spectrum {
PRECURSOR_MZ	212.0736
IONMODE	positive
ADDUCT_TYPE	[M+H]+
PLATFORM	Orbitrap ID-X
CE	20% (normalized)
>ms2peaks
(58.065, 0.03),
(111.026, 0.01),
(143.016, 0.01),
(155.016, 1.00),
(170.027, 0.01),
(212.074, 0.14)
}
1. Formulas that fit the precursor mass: C10H13NO2S (-1.8 ppm), C8H7F2N5 (-3.0 ppm), C7H11F2NO4 (+3.4 ppm); 4 CHNOPSFCl formulas within 5 ppm
2. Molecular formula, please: C10H13NO2S
3. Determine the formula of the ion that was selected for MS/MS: C10H14NO2S+
4. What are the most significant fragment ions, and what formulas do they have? 155.016 C7H7O2S+; 58.065 C3H8N+
5. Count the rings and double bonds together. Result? 5
6. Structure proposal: CC(C)N1Cc2cc(C(=O)O)sc2C1
7. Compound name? 5-Isopropyl-5,6-dihydro-4H-thieno[2,3-c]pyrrole-2-carboxylic acid
